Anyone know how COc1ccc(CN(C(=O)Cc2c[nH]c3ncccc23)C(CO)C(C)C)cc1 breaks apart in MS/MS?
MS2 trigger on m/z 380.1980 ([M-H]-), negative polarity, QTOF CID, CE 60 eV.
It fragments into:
mz:92.0285 int:0.081 (C6H4O-)
mz:93.0359 int:0.149 (C6H5O-)
mz:105.0345 int:0.078 (C7H5O-)
mz:106.0411 int:0.165
mz:106.0441 int:0.128 (C7H6O-)
mz:108.0533 int:0.093
mz:118.0322 int:0.160
mz:120.0440 int:0.281
mz:129.0458 int:1.000 (C8H5N2-)
mz:131.0595 int:0.328
mz:147.0579 int:0.050
mz:157.0389 int:0.090
mz:158.0490 int:0.113 (C9H6N2O-)
mz:160.0790 int:0.096 (C10H10NO-)
mz:186.0922 int:0.056
Collision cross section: 198.4
